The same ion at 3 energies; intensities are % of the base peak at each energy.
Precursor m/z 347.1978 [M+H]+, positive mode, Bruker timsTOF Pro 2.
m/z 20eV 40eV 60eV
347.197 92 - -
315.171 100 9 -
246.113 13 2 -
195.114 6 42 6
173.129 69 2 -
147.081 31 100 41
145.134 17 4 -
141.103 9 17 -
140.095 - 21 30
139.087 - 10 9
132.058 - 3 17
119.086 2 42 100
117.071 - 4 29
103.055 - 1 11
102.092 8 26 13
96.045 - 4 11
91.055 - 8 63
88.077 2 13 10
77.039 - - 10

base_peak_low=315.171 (C18H23N2O3+); base_peak_high=119.086 (C9H11+)
Which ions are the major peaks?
315.171 C18H23N2O3+; 246.113 C14H16NO3+; 195.114 C10H15N2O2+; 173.129 C8H17N2O2+; 147.081 C10H11O+; 145.134 C7H17N2O+; 141.103 C7H13N2O+; 140.095 C7H12N2O+
Which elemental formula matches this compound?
C19H26N2O4
Report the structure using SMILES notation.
COCCN1CCCN(C(=O)C2CCc3cc(C)ccc3O2)CC1=O
